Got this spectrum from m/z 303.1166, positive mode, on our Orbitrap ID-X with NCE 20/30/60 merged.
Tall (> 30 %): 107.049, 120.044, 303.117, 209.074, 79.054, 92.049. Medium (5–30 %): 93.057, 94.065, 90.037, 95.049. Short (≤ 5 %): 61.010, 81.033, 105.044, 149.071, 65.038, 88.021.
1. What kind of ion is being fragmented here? [M+H]+
2. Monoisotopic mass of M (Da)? 302.1089
3. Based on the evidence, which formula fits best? C16H18N2O2S
4. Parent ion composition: C16H19N2O2S+
5. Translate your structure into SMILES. N1(C(=O)Cc2cccnc2)CCSC(c2ccco2)CC1
